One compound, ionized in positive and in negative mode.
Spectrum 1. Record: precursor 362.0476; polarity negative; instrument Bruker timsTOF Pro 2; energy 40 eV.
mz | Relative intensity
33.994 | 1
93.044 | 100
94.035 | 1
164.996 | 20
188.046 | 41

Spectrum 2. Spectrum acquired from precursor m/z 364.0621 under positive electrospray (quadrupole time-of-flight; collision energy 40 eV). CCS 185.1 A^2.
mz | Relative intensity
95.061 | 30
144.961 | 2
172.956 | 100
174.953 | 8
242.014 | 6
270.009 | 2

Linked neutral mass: 363.0549 from 362.0476 as [M-H]-; 363.0548 from 364.0621 as [M+H]+
Q: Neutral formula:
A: C17H15Cl2N3O2
Q: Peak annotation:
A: from the [M+H]+ precursor, 242.014 C11H10Cl2NO+; 172.956 C7H3Cl2O+; 95.061 C5H7N2+
Q: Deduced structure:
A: Clc1ccc(Cl)c(C(=O)N2CCCC2C(=O)Nc2ccncc2)c1
